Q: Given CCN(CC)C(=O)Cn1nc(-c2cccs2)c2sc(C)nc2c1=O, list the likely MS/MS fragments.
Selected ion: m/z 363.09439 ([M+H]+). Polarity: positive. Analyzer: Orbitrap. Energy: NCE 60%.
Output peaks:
strong (>30%): 155.02678 169.00617
medium (5-30%): 74.09599 [C4H12N+] 95.98985 137.01639 138.00032 192.98836 219.00403 229.02995 234.01450 [C10H8N3S2+] 234.99901 262.00964 [C11H8N3OS2+]
